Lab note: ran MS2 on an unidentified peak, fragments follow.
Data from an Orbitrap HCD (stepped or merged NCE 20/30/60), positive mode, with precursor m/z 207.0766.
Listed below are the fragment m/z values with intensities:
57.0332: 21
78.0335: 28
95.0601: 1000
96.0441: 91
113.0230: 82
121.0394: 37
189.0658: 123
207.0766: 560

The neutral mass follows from [M+H]+ as 207.0766 - 1.0073 = 206.0693 Da.
The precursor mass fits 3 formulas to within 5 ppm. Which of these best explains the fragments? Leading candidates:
C10H10N2O3 +0.9 ppm, 100%
C8H12F2N2S +1.9 ppm, 80%
C7H11FN2O4 -4.7 ppm, 86%
Evidence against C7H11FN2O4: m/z 189.0658 is matched only by C10H9N2O2+ from C10H10N2O3.
Selected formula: C10H10N2O3 (error +0.9 ppm, RDBE 7).
Here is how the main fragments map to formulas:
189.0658 C10H9N2O2+, loss of water (H2O)
121.0394 C6H5N2O+, loss of C4H6O2
113.0230 C5H5O3+, loss of C5H6N2
96.0441 C5H6NO+, loss of C5H5NO2
95.0601 C5H7N2+, loss of C5H4O3
Possible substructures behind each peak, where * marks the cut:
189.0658 *C(=O)C1CC1C(=O)Nc1ccncc1
121.0394 *C(=O)Nc1ccncc1
113.0230 *C(=O)C1CC1C(=O)O
95.0601 *Nc1ccncc1
Confirmed: OC(=O)C1CC1C(=O)Nc1ccncc1 (C10H10N2O3).
